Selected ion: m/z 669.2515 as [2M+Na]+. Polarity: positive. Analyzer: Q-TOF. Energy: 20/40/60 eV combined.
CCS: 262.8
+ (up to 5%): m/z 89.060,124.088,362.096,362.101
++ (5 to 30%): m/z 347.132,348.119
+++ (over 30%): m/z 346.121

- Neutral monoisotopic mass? 323.1304
- Formula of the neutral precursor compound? C15H21N3O3S
- Give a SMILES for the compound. n1(C)cc(NS(=O)(=O)c2cc(C)c(OC)cc2C)c(CC)n1
- What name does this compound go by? N-(3-ethyl-1-methyl-1H-pyrazol-4-yl)-4-methoxy-2,5-dimethylbenzene-1-sulfonamide
